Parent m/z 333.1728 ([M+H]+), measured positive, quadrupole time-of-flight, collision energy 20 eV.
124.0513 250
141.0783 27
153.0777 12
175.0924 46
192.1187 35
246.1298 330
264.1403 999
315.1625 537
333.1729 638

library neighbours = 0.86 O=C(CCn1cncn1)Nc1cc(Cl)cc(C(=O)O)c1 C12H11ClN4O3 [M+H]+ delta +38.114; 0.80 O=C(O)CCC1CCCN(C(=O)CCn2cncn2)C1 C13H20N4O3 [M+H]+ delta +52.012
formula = C17H21FN4O2
neutral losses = H2O (water) to 315.1625
smiles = n1(CCC(=O)N2CCC(O)(Cc3cccc(F)c3)CC2)cncn1
